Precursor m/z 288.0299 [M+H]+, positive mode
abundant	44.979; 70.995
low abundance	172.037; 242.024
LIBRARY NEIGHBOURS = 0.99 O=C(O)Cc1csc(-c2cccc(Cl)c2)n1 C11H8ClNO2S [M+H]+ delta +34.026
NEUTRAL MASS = 287.0228
FORMULA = C12H8F3NO2S
NEUTRAL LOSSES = CH2O2 (formic acid (or H2O + CO)) to 242.024
SMILES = O=C(O)Cc1csc(-c2cccc(C(F)(F)F)c2)n1
INSTRUMENT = Orbitrap ID-X
COLLISION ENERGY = NCE 60%
